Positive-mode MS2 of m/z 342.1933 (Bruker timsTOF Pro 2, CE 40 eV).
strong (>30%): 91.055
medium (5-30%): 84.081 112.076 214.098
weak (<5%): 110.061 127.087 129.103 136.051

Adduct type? [M+H]+
Neutral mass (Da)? 341.1852
Calculated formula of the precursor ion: C18H24N5O2+
Label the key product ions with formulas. 214.098 C12H12N3O+; 129.103 C6H13N2O+; 112.076 C6H10NO+; 91.055 C7H7+; 84.081 C5H10N+
What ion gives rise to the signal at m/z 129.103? C6H13N2O+
Are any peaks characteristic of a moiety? 91.055 = benzyl/tropylium, 84.081 = tetrahydropyridinium (piperidine type)
Proposed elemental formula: C18H23N5O2
Degree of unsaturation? 10
Compound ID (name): N1-(1-benzyl-3-methyl-1H-pyrazol-5-yl)piperidine-1,4-dicarboxamide
Annotation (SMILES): c1c(C)nn(Cc2ccccc2)c1NC(=O)N1CCC(C(N)=O)CC1
